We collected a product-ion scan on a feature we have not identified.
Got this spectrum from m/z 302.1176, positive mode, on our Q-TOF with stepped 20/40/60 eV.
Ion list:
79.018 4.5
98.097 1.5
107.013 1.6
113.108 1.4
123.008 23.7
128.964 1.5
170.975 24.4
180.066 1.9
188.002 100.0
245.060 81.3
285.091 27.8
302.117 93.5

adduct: [M+H]+
formula: C12H19N3O4S
smiles: Cc1oc(C(=O)N2CC(C)NC(C)C2)cc1S(N)(=O)=O
